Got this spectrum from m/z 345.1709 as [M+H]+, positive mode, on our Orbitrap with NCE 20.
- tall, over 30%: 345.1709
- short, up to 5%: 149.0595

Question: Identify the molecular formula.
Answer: C21H20N4O
Question: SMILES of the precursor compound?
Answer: c1(-c2nc(C)c3c(n2)N(Cc2ccccn2)C(=O)CC3)ccc(C)cc1
